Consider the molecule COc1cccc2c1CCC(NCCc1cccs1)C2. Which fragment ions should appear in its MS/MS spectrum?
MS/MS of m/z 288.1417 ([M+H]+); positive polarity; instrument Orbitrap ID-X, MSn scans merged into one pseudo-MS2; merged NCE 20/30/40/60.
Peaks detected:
LARGE (above 30% of base peak): 161.0959 [C11H13O+]
MEDIUM (5-30%): 91.0540 [C7H7+], 103.0540 [C8H7+], 111.0261 [C6H7S+], 121.0646 [C8H9O+], 128.0618 [C10H8+], 131.0490 [C9H7O+], 146.0724 [C10H10O+], 190.1225 [C12H16NO+], 288.1417 [C17H22NOS+]
SMALL (below 5%): 65.0385 [C5H5+], 107.0489 [C7H7O+]
